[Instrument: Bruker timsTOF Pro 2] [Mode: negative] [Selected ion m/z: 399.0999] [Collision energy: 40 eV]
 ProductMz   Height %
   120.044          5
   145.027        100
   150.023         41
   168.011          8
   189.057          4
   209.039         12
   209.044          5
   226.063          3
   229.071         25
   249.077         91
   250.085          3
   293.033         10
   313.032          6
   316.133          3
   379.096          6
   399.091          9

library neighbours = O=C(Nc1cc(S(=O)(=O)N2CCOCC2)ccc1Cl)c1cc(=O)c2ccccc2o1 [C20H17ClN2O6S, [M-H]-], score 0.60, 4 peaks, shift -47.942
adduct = [M-H]-
neutral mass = 400.1068
formula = C18H19F3N2O3S
fragments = 379.096 C18H17F2N2O3S-, 250.085 C14H11F3N-, 209.039 C9H9N2O2S-, 150.023 C4H8NO3S-, 145.027 C7H4F3-
smiles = O=S(=O)(c1cccc(NCc2ccc(C(F)(F)F)cc2)c1)N1CCOCC1
